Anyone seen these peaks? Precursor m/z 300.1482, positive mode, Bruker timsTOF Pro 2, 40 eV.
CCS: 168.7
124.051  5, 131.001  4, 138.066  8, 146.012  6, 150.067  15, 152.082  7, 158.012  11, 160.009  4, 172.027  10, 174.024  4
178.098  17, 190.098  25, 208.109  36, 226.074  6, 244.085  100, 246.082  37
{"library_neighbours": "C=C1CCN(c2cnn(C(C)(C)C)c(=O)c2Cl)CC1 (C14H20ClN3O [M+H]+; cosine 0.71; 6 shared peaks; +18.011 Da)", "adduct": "[M+H]+", "candidate_formulas": "C7H22ClN9S (+0.6 ppm), C14H22ClN3O2 (+2.9 ppm), C7H16F3N9O (-6.9 ppm), C10H26N3O3PS (-7.8 ppm), C11H22FNO7 (+9.7 ppm); 26 CHNOPSFCl formulas within 10 ppm", "formula": "C14H22ClN3O2", "precursor_ion": "C14H23ClN3O2+", "fragments": "244.085 C10H15ClN3O2+, 226.074 C10H13ClN3O+, 208.109 C10H14N3O2+, 190.098 C10H12N3O+, 178.098 C9H12N3O+, 172.027 C6H7ClN3O+, 158.012 C5H5ClN3O+, 150.067 C7H8N3O+", "neutral_losses": "C4H8 (butene) to 244.085", "rdbe": "5", "groups": "alcohol; piperidine; aryl chloride", "smiles": "CC(C)(C)n1ncc(N2CCCC(CO)C2)c(Cl)c1=O"}
